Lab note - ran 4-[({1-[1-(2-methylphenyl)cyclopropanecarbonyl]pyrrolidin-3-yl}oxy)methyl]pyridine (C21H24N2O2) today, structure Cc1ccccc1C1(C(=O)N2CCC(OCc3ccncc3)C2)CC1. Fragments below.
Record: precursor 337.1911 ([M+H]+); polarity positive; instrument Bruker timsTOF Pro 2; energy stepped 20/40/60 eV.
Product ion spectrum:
w (up to 5%)	108.0447 [C6H6NO+], 109.0521 [C6H7NO+], 200.1437 [C14H18N+]
m (5 to 30%)	92.0513 [C6H6N+], 115.0546 [C9H7+], 116.0623 [C9H8+], 129.0705 [C10H9+], 159.0817 [C11H11O+], 309.1970 [C20H25N2O+]
s (over 30%)	91.0546 [C7H7+], 131.0860 [C10H11+], 337.1924 [C21H25N2O2+]
CCS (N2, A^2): 175.7
